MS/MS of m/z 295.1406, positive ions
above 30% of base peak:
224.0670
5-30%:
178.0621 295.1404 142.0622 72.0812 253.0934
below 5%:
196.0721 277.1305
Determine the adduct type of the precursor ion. [M+H]+. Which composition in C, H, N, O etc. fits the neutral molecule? C13H18N4O4. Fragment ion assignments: 253.0934 C10H13N4O4+, 224.0670 C9H10N3O4+, 178.0621 C8H8N3O2+, 142.0622 C5H8N3O2+, 72.0812 C4H10N+. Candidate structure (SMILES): CC(C)N1CC(C(=O)Nc2ccn(CC(=O)O)n2)CC1=O. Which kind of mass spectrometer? Bruker timsTOF Pro 2. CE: 20 eV. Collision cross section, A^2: 166.3.
